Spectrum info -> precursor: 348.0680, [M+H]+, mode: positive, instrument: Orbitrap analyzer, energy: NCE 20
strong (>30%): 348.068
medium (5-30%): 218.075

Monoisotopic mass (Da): 347.0608. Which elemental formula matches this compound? C15H14ClN5OS. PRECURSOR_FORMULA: C15H15ClN5OS+. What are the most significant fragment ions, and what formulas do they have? 218.075 C11H12N3S+. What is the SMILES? Clc1cnc(OC2CCN(c3nc4cnccc4s3)CC2)nc1.
